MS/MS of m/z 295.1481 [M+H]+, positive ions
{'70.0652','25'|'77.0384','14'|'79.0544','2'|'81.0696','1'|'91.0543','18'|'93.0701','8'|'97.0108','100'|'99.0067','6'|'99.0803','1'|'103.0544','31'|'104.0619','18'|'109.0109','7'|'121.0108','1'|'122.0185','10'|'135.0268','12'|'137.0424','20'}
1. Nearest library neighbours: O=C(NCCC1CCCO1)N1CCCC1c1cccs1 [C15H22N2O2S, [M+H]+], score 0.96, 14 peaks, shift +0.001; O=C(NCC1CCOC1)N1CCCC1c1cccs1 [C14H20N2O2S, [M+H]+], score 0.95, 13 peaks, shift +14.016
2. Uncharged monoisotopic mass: 294.1402
3. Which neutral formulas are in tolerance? C15H19F5 (+0.4 ppm), C12H23FN2O3S (-1.8 ppm), C15H22N2O2S (+2.1 ppm); 24 CHNOPSFCl formulas within 10 ppm
4. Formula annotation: C15H22N2O2S
5. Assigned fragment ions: 137.0424 C8H9S+, 97.0108 C5H5S+, 70.0652 C4H8N+
6. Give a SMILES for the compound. c1csc(C2CCCN2C(=O)NC(C)C2CCCO2)c1
7. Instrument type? Bruker timsTOF Pro 2
8. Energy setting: 60 eV
9. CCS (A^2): 162.3
